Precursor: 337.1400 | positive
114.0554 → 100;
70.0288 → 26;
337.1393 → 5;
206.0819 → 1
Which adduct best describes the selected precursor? [M+H]+
Provide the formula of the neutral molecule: C16H20N2O6
Formula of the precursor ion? C16H21N2O6+
Can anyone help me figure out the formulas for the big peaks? 114.0554 C5H8NO2+, 70.0288 C3H4NO+
Output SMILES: O=C(Oc1ccccc1OC(=O)N1CCOCC1)N1CCOCC1
Which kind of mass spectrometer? Bruker timsTOF Pro 2
Which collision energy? 20/40/60 eV combined
Collision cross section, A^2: 175.4
